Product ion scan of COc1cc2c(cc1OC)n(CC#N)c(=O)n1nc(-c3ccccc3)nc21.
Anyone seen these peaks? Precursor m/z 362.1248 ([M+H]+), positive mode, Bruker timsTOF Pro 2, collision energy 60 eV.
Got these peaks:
307.0816	231
291.0877	243
279.0880	999
278.0802	212
251.0910	287
236.0707	272
223.0950	273
222.0868	231
208.0813	241
161.0307	260
148.0470	277
145.0402	322
120.0493	305
119.0608	597
104.0497	390
77.0388	510
Ion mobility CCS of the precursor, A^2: 188.2
